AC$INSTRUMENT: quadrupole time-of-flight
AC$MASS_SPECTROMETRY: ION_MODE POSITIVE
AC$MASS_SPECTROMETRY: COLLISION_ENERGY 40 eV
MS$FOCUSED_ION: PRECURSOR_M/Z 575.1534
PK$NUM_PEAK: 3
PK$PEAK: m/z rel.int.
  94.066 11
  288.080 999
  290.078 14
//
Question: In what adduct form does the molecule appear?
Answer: [2M+H]+
Question: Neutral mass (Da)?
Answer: 287.0728
Question: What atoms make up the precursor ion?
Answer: C28H27N6O4S2+
Question: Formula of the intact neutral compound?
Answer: C14H13N3O2S
Question: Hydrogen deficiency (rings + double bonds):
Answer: 10
Question: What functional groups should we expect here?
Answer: pyridine, thiophene, pyrimidine
Question: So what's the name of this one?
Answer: 1-methyl-4-({7-methyl-4-oxo-3H,4H-thieno[3,2-d]pyrimidin-3-yl}methyl)-1,2-dihydropyridin-2-one
Question: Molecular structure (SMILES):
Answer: Cc1csc2c(=O)n(Cc3ccn(C)c(=O)c3)cnc12
